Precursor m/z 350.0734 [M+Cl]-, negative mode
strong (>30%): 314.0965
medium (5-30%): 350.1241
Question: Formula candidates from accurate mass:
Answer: C16H17N3O2S (-0.5 ppm), C8H21N5O4S2 (+1.6 ppm), C11H20F2NO5P (-2.3 ppm), C11H17F4N3OS (+3.7 ppm); 25 CHNOPSFCl formulas within 5 ppm
Question: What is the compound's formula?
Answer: C16H17N3O2S
Question: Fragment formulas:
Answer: 314.0965 C16H16N3O2S-
Question: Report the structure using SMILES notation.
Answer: CNC(=O)Cc1ccc(NC(=O)c2cccnc2SC)cc1
Question: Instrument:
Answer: Orbitrap ID-X
Question: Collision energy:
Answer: NCE 20%
